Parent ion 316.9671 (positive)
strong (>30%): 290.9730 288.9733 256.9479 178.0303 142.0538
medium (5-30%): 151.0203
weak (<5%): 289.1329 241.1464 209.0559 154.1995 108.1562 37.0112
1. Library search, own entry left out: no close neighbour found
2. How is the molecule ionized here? [M+H-NH3]+
3. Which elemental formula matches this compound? C11H13BrClN3O2
4. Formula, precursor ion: C11H11BrClN2O2+
5. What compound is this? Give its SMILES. Clc1cc(Br)cnc1N1CC(OC)CC1C(N)=O
6. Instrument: Bruker timsTOF Pro 2
7. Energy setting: stepped 20/40/60 eV
8. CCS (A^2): 151.8
